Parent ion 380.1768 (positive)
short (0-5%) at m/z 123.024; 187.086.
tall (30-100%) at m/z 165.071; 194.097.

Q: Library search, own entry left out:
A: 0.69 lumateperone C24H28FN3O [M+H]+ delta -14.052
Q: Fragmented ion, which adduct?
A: [M+H]+
Q: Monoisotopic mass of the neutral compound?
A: 379.1696
Q: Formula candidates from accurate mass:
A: C22H22FN3O2 (-0.2 ppm), C13H24F2N7O2P (-0.5 ppm), C15H27F5NO2P (-1.1 ppm), C12H28F3N5OS2 (+2.1 ppm); 36 CHNOPSFCl formulas within 5 ppm
Q: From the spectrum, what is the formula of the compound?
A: C22H22FN3O2
Q: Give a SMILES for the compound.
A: O=C(CCCN1CC=C(n2c(=O)[nH]c3ccccc32)CC1)c1ccc(F)cc1
Q: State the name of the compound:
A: droperidol
Q: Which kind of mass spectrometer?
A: Orbitrap ID-X
Q: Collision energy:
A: 30% (normalized)
